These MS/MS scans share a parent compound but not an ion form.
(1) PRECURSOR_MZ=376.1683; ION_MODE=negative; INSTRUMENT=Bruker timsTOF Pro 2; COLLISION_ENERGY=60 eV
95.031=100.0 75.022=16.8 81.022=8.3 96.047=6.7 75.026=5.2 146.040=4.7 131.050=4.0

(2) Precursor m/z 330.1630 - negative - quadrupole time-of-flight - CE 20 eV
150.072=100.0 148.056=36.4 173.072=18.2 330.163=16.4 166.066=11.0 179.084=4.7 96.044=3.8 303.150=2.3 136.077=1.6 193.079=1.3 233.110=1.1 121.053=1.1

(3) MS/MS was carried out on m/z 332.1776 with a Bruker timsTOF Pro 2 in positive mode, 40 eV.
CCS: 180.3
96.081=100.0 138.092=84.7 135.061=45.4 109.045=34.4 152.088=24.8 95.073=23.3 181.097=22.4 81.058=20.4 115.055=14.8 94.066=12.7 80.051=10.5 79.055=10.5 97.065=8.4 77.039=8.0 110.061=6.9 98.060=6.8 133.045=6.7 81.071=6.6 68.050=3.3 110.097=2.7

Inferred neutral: 331.1701 from 376.1683 as [M+HCOO]-; 331.1703 from 330.1630 as [M-H]-; 331.1703 from 332.1776 as [M+H]+
{"formula": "C18H22FN3O2", "fragments": "from the [M+HCOO]- precursor, 146.040 C9H5FN-; 95.031 C6H4F-; 81.022 C4H3NO-; 75.022 C6H3-", "smiles": "CCC(NC(=O)NC1CC1c1cccc(F)c1)c1c(C)noc1C"}
